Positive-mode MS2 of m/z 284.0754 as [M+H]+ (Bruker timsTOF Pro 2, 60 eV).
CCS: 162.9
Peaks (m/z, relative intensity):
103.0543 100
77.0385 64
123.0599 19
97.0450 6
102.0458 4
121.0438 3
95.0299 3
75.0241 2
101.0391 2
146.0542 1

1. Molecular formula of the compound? C13H14FNO3S
2. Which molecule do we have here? 5-{[1-(4-fluorophenyl)ethanesulfonyl]methyl}-3-methyl-1,2-oxazole
3. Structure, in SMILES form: Cc1cc(CS(=O)(=O)C(C)c2ccc(F)cc2)on1
